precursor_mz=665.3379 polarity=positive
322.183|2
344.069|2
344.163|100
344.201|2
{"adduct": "[2M+Na]+", "neutral_mass": "321.1740", "formula": "C18H24FNO3", "instrument": "Bruker timsTOF Pro 2", "collision_energy": "20 eV", "ccs": "239.2"}
